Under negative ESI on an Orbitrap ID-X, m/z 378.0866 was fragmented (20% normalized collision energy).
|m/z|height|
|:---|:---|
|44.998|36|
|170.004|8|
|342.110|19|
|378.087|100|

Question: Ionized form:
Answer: [M+Cl]-
Question: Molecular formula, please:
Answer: C12H20F3N3O3S
Question: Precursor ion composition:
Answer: C12H20ClF3N3O3S-
Question: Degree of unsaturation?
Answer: 3
Question: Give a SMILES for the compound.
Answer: O=C(NCC1CCN(CC(F)(F)F)C1)N1CCS(=O)(=O)CC1
